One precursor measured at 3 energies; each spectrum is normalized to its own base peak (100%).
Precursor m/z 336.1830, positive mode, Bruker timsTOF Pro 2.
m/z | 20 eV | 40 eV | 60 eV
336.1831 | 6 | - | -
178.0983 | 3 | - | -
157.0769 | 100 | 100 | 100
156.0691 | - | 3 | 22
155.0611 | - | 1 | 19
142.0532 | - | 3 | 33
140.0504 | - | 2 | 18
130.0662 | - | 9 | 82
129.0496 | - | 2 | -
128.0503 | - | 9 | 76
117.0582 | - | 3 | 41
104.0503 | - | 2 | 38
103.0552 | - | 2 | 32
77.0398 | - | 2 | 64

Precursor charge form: [M+H]+
Determine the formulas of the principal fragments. 157.0769 C10H9N2+, 156.0691 C10H8N2+, 155.0611 C10H7N2+, 142.0532 C9H6N2+, 140.0504 C10H6N+, 130.0662 C9H8N+, 128.0503 C9H6N+, 117.0582 C8H7N+
What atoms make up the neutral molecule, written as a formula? C19H21N5O
Structure, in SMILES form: c1ccc(-n2cc(CNc3cccnc3N3CCOCC3)cn2)cc1
